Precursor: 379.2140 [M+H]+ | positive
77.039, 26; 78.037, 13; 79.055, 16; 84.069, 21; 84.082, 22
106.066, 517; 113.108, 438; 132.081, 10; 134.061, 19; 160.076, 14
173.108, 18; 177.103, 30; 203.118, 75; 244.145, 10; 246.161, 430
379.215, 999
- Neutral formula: C22H26N4O2
- Major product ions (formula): 246.161 C14H20N3O+, 203.118 C12H15N2O+, 113.108 C6H13N2+, 106.066 C7H8N+
- Molecular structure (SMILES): O=C(CCc1ccncc1)N1CCN(C2CCN(c3ccccc3)C2=O)CC1
- Compound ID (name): 1-phenyl-3-{4-[3-(pyridin-4-yl)propanoyl]piperazin-1-yl}pyrrolidin-2-one
- Which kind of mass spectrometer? Bruker timsTOF Pro 2
- Which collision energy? 20/40/60 eV combined
- CCS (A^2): 182.7
